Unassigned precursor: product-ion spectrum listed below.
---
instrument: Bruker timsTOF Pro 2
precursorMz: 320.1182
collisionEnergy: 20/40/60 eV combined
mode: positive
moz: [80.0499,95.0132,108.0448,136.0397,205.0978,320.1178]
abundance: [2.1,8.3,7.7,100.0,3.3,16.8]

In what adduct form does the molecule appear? [M+H]+. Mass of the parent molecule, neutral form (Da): 319.1103. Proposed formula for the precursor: C14H18N5O2S+. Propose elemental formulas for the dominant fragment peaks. 205.0978 C11H13N2O2+; 136.0397 C7H6NO2+; 108.0448 C6H6NO+. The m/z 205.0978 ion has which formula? C11H13N2O2+. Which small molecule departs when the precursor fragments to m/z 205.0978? C3H5N3S. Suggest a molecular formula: C14H17N5O2S. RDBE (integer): 9. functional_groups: amide; aniline nitrogen; pyridine; piperazine. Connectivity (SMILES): Cc1nsc(N2CCN(C(=O)c3ccc(=O)n(C)c3)CC2)n1. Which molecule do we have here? 1-methyl-5-[4-(3-methyl-1,2,4-thiadiazol-5-yl)piperazine-1-carbonyl]-1,2-dihydropyridin-2-one.
